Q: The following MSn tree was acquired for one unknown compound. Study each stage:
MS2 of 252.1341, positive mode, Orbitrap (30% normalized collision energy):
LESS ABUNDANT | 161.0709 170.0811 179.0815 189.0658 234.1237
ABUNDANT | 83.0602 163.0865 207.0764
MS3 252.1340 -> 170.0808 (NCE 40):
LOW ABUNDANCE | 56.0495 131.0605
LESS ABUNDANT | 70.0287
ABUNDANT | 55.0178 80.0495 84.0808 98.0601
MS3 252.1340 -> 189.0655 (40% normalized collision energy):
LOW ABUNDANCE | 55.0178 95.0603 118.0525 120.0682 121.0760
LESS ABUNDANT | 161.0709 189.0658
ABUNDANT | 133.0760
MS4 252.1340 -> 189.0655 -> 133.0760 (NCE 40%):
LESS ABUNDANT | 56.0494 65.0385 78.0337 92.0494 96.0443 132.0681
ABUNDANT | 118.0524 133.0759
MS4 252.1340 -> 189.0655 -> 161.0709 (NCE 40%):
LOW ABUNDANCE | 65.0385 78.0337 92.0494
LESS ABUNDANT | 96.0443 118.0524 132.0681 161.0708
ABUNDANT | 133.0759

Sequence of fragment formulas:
C12H18N3O3+ -(C4H6N2)-> C8H12NO3+
C12H18N3O3+ -(C2H9NO)-> C10H9N2O2+ -(C2O2)-> C8H9N2+
C12H18N3O3+ -(C2H9NO)-> C10H9N2O2+ -(CO)-> C9H9N2O+
{"adduct": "[M+H]+", "formula": "C12H17N3O3", "smiles": "CCN1C(=O)CCC(C(=O)O)C1c1nccn1C"}
